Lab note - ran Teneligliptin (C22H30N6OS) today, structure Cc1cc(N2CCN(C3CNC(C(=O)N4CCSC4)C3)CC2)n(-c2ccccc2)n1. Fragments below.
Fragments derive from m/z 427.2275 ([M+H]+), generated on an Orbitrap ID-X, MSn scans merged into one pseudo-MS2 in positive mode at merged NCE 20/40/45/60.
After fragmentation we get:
| m/z | rel. int. |
|---|---|
| 427.2271 | 271 |
| 267.1600 | 110 |
| 243.1600 | 999 |
| 240.1366 | 84 |
| 239.1288 | 90 |
| 200.1180 | 110 |
| 159.0915 | 66 |
| 133.0759 | 38 |
| 132.0806 | 29 |
| 130.0650 | 88 |
| 118.0650 | 34 |
| 117.0572 | 68 |
| 111.0915 | 43 |
| 70.0650 | 43 |
| 68.0493 | 337 |
| 56.0494 | 48 |
